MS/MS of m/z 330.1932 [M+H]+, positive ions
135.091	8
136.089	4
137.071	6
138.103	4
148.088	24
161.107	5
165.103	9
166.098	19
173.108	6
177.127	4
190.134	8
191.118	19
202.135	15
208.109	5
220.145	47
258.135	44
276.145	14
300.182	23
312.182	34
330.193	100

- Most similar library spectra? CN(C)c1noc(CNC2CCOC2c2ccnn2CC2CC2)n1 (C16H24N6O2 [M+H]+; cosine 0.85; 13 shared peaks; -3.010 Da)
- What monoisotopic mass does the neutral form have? 329.1852
- Which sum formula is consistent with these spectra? C17H23N5O2
- Elemental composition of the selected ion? C17H24N5O2+
- Characteristic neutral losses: H2O (water) to 312.182; CH2O (formaldehyde) to 300.182
- Deduced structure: c1cc(C2OCCC2NCc2nc(C3CC3)no2)n(CC2CC2)n1
- Molecule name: (2S,3S)-N-[(3-cyclopropyl-1,2,4-oxadiazol-5-yl)methyl]-2-[1-(cyclopropylmethyl)-1H-pyrazol-5-yl]oxolan-3-amine
- Instrument: Bruker timsTOF Pro 2
- CE: 20 eV
- Collision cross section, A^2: 175.5
